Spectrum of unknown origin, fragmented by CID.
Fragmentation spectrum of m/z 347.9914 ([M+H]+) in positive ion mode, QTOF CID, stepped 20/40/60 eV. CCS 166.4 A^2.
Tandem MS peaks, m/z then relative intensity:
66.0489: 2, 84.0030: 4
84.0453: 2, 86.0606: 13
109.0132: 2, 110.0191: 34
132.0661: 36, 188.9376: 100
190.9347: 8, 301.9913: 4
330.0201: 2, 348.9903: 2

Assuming [M+H]+, subtracting the adduct gives 347.9914 - 1.0073 = 346.9841 Da for the neutral.
The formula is C12H14BrNO4S (+4.1 ppm, RDBE 6).
Product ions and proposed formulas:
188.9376 C6H6BrS+, loss of C6H9NO4
132.0661 C5H10NO3+, loss of C7H5BrOS
110.0191 C6H6S+, loss of C6H9BrNO4
86.0606 C4H8NO+, loss of C8H7BrO3S
84.0030 C4H4S+, loss of C8H11BrNO4
Structural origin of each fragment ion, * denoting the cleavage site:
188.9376 *C(C)c1ccc(Br)s1
132.0661 *N1CCOCC1C(=O)O
110.0191 *c1ccc(C(*)C)s1
86.0606 *C1COCCN1*
Record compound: 4-[2-(5-bromothiophen-2-yl)propanoyl]morpholine-3-carboxylic acid [C12H14BrNO4S] C(=O)(C(C)c1ccc(Br)s1)N1CCOCC1C(=O)O
